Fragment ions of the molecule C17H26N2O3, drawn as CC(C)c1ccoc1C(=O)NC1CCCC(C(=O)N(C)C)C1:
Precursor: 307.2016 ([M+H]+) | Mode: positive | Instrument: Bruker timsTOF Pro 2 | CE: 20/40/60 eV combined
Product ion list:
{307.2019, 159};
{262.1441, 73};
{234.1493, 82};
{154.1233, 999};
{154.0868, 65};
{137.0600, 175};
{109.0653, 39};
{109.0288, 29};
{91.0547, 32};
{81.0704, 62};
{79.0546, 28};
{72.0449, 239}
